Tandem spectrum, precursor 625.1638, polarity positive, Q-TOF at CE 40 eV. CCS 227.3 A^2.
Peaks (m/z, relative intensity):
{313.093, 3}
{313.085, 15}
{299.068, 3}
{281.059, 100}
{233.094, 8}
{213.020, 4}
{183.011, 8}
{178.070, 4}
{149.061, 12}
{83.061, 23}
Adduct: [2M+H]+
Formula: C13H16N2O5S
Precursor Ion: C26H33N4O10S2+
Fragments: 313.085 C13H17N2O5S+; 281.059 C12H13N2O4S+; 183.011 C8H7O3S+; 149.061 C9H9O2+; 83.061 C4H7N2+
Groups: ester, lactam, methoxy, sulfonamide, benzene ring
Smiles: COC(=O)c1ccc(C)c(S(=O)(=O)N2CC(=O)N(C)C2)c1
